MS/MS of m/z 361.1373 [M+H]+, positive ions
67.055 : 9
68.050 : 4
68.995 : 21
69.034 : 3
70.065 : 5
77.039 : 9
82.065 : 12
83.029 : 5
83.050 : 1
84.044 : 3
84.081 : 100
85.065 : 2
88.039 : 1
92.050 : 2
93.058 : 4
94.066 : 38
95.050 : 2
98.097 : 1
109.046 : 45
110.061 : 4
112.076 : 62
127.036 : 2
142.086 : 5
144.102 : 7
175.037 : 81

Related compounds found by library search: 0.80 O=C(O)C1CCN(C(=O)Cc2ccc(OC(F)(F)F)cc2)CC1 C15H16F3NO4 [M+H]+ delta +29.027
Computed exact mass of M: 360.1297
What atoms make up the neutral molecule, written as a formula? C16H19F3N2O4
Diagnostic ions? 84.081 = tetrahydropyridinium (piperidine type); 77.039 = phenyl
Report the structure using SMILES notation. COC(=O)C1CCN(C(=O)NCc2ccc(OC(F)(F)F)cc2)CC1
What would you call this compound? methyl 1-({[4-(trifluoromethoxy)phenyl]methyl}carbamoyl)piperidine-4-carboxylate
Which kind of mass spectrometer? Bruker timsTOF Pro 2
CE: 60 eV
CCS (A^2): 182.3
